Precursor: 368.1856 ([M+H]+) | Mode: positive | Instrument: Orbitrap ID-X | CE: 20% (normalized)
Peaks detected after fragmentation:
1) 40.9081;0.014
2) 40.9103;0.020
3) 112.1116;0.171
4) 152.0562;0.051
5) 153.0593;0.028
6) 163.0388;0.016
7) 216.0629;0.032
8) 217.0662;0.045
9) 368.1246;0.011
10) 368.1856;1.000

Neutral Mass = 367.1784
Formula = C22H25NO4
Fragments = 112.1116 C7H14N+
Rdbe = 11
Name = Pitofenone
Smiles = COC(=O)c1ccccc1C(=O)c1ccc(OCCN2CCCCC2)cc1
